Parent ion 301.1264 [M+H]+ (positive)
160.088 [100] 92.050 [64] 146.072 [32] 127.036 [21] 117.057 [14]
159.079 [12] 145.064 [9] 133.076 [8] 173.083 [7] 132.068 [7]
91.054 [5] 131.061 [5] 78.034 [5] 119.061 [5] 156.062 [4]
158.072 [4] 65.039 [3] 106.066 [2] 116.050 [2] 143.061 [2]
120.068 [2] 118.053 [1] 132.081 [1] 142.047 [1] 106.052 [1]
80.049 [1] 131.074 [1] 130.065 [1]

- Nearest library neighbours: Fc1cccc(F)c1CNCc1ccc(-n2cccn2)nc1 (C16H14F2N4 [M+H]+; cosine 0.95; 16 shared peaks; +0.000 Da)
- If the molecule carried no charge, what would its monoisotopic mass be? 300.1187
- Formula: C16H14F2N4
- Can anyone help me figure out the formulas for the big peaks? 160.088 C9H10N3+; 159.079 C9H9N3+; 146.072 C8H8N3+; 127.036 C7H5F2+; 92.050 C6H6N+
- Which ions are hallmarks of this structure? 91.054 = benzyl/tropylium
- Compound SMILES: Fc1ccc(F)c(CNCc2ccc(-n3cccn3)nc2)c1
- Instrument: Bruker timsTOF Pro 2
- CE: 40 eV
- CCS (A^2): 163.3
